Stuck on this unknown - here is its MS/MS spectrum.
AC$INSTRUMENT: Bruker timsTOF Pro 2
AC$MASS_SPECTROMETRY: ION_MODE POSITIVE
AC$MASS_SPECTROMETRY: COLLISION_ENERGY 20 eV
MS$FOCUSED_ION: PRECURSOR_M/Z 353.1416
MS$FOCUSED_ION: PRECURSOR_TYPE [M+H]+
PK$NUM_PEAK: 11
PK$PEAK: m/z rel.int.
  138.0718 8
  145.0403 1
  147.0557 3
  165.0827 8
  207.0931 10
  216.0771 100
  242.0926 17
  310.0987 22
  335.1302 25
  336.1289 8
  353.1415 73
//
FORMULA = C19H17FN4O2
SMILES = O=C(c1nc2ccccc2c(=O)[nH]1)N1CCN(c2ccccc2F)CC1
NAME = 2-[4-(2-fluorophenyl)piperazine-1-carbonyl]-3,4-dihydroquinazolin-4-one
